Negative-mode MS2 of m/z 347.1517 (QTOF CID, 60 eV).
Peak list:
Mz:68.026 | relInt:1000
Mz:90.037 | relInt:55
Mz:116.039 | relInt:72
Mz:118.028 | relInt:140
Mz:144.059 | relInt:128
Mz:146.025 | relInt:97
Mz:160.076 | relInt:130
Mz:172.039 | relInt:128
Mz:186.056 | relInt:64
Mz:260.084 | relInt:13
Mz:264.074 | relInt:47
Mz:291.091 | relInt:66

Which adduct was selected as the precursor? [M-H]-. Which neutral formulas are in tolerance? C20H20N4O2 (+1.0 ppm), C10H26F2N6OS2 (+3.5 ppm), C12H25ClN8S (-6.2 ppm), C11H23F3N4O5 (-8.8 ppm), C12H21FN6O5 (+9.3 ppm); 62 CHNOPSFCl formulas within 10 ppm. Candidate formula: C20H20N4O2. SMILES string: COc1ccc(C(NC(=O)c2cccc(-n3cncn3)c2)C2CC2)cc1.
